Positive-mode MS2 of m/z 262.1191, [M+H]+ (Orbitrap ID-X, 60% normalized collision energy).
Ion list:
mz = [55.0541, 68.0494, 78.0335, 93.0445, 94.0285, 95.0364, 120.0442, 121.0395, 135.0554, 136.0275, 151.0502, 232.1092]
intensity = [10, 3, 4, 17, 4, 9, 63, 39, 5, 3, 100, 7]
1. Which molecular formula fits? C13H15N3O3
2. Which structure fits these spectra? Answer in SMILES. CCC1(c2nc(-c3ccncc3OC)no2)COC1
3. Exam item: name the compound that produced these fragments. 4-[5-(3-ethyloxetan-3-yl)-1,2,4-oxadiazol-3-yl]-3-methoxypyridine
